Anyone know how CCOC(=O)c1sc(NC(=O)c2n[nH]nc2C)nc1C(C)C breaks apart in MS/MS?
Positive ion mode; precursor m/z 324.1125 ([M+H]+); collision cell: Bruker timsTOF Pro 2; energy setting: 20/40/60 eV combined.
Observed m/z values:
(99.027, 8%), (110.035, 15%) C4H4N3O+, (160.043, 9%), (172.040, 29%), (187.054, 45%) C7H11N2O2S+, (194.075, 6%), (199.054, 22%) C8H11N2O2S+, (213.033, 15%) C8H9N2O3S+, (213.070, 11%) C9H13N2O2S+, (215.085, 35%) C9H15N2O2S+, (222.071, 9%), (227.086, 9%), (240.081, 21%), (241.065, 9%) C10H13N2O3S+, (250.065, 12%), (268.076, 10%), (268.112, 100%), (296.082, 10%) C11H14N5O3S+, (296.107, 48%), (324.113, 52%) C13H18N5O3S+.
CCS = 176.8
